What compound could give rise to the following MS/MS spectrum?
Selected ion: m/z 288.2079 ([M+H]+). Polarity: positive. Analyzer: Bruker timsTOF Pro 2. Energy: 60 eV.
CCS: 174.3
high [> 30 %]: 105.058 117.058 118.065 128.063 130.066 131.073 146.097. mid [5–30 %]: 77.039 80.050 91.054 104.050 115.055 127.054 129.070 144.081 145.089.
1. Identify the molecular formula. C17H25N3O
2. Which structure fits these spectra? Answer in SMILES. CN1CCC(CNC(=O)c2cc(C3CC3)[nH]c2C2CC2)C1
